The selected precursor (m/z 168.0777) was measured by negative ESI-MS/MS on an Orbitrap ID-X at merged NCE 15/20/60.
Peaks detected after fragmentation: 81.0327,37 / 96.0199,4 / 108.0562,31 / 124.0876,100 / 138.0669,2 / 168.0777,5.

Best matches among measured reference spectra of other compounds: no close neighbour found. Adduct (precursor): [M-H]-. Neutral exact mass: 169.0851. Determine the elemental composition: C7H11N3O2. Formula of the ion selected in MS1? C7H10N3O2-. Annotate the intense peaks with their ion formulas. 124.0876 C6H10N3-; 108.0562 C5H6N3-; 96.0199 C3H2N3O-; 81.0327 C3H3N3-. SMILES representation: CC(C)C(C(=O)O)c1ncn[nH]1.
